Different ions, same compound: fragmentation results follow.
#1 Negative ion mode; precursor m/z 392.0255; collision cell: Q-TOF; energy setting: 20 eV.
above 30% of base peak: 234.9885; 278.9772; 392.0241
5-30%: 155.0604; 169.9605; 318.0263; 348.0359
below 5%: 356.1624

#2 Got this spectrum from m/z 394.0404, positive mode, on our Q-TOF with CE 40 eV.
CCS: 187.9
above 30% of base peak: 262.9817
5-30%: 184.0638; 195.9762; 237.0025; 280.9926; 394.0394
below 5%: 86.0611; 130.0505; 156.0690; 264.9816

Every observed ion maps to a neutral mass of 393.0328 from 392.0255 as [M-H]-, 393.0331 from 394.0404 as [M+H]+.
1. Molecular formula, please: C16H16BrN3O4
2. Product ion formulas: from the [M-H]- precursor, 348.0359 C15H15BrN3O2-, 318.0263 C14H13BrN3O-, 234.9885 C10H8BrN2-, 155.0604 C10H7N2-
3. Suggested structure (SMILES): Cc1c(C(=O)N2CCOCC2C(=O)O)cnn1-c1cccc(Br)c1
4. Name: 4-[1-(3-bromophenyl)-5-methyl-1H-pyrazole-4-carbonyl]morpholine-3-carboxylic acid
